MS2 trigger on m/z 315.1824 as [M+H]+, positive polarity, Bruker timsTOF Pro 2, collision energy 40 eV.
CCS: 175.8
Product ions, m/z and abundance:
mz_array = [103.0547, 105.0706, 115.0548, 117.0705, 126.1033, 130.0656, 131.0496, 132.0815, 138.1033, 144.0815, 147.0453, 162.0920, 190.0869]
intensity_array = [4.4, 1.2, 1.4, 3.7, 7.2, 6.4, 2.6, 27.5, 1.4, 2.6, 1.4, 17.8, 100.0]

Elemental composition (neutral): C17H22N4O2
Give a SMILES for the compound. CC(C)c1nnc(CN2Cc3ccccc3C(C(=O)O)C2)n1C
